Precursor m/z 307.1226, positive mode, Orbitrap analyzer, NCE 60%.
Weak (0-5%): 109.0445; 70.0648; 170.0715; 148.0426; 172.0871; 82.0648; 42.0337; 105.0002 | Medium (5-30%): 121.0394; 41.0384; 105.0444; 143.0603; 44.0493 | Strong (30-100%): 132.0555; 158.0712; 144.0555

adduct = [M+H]+
fragments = 158.0712 C9H8N3+, 144.0555 C8H6N3+, 143.0603 C9H7N2+, 132.0555 C7H6N3+, 105.0444 C6H5N2+, 70.0648 C4H8N+, 44.0493 C2H6N+, 41.0384 C3H5+
formula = C14H18N4O2S
rdbe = 8
smiles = CN(CC1CN(c2cccc(C#N)n2)C1)S(=O)(=O)C1CC1
